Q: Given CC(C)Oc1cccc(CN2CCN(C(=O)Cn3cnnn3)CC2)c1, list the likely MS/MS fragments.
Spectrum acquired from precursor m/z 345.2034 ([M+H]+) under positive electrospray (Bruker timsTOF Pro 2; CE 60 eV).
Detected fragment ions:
above 30% of base peak: m/z 77.040; 107.050
5-30%: m/z 79.055
